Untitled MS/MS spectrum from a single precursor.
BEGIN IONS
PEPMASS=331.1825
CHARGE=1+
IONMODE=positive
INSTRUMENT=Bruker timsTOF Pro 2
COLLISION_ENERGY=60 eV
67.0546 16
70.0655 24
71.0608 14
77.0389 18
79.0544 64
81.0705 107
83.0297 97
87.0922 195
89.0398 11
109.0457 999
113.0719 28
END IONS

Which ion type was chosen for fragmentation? [M+H-H2O]+
Determine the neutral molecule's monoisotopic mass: 348.1849
PRECURSOR_FORMULA: C19H24FN2O2+
What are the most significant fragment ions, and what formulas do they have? 109.0457 C7H6F+; 87.0922 C4H11N2+; 81.0705 C6H9+; 79.0544 C6H7+
Formula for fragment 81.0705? C6H9+
The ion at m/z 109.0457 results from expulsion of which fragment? C12H18N2O2
Which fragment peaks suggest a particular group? 109.0457 = fluorobenzyl
Based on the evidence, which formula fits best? C19H25FN2O3
Hydrogen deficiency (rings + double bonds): 8
Detected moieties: amide, alcohol, benzene ring, piperazine, aryl fluoride
Suggested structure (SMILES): c1(F)ccc(CC(=O)N2CCN(C(=O)CC3(O)CCCC3)CC2)cc1
